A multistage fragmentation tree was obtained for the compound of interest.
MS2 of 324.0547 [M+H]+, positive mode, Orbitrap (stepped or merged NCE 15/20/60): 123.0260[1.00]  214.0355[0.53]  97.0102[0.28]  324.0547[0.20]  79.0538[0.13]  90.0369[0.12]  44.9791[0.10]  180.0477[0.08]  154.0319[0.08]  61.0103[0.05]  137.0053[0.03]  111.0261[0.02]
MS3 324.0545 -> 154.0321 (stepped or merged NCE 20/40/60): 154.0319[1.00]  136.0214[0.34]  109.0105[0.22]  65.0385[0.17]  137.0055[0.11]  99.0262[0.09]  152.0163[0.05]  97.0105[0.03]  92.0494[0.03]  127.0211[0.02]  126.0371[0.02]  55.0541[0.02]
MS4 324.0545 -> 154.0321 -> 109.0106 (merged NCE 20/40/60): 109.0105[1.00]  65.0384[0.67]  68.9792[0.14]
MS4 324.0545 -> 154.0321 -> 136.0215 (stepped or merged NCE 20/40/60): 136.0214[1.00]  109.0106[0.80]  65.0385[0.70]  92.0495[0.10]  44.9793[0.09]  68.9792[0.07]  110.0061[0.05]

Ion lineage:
C15H18NOS3+ -(C8H10S2)-> C7H8NOS+ -(CH3NO)-> C6H5S+
C15H18NOS3+ -(C8H10S2)-> C7H8NOS+ -(H2O)-> C7H6NS+
{"formula": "C15H17NOS3", "smiles": "O=C(Cc1cccs1)N1CCSC(c2cccs2)CC1"}
